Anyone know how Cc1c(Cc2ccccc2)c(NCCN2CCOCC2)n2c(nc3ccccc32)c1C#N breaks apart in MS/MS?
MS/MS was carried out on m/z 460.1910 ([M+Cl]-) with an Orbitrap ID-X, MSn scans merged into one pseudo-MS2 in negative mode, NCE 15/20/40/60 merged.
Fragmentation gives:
|Ion m/z|rel. int.|Ion|
|---|---|---|
|115.0554|2||
|156.0565|5||
|180.0564|3||
|182.0722|4||
|206.0721|2|C13H8N3-|
|219.0672|18|C13H7N4-|
|220.0878|4|C14H10N3-|
|247.0984|11|C15H11N4-|
|268.0874|4||
|270.1031|20||
|282.1034|5|C19H12N3-|
|283.1109|8||
|296.1188|12|C20H14N3-|
|309.1139|3|C20H13N4-|
|310.1221|8||
|323.1298|3|C21H15N4-|
|324.1376|21||
|337.1456|2|C22H17N4-|
|424.2142|100|C26H26N5O-|
